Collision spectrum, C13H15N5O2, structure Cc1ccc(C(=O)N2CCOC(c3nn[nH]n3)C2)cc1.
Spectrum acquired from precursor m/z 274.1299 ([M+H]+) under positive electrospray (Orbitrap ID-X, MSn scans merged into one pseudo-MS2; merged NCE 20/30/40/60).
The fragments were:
- SMALL PEAKS (<5%): 41.0386 [C3H5+] 51.0229 [C4H3+] 63.0229 204.1016 [C12H14NO2+] 274.1300 [C13H16N5O2+]
- MID-SIZE PEAKS (5-30%): 109.0648
- BIG PEAKS (>30%): 65.0385 91.0542 [C7H7+] 119.0490 [C8H7O+]
